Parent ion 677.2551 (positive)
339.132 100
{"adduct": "[2M+H]+", "neutral_mass": "338.1242", "formula": "C17H17F3N2O2", "precursor_ion": "C34H35F6N4O4+", "instrument": "Bruker timsTOF Pro 2", "collision_energy": "20 eV", "ccs": "260.6"}
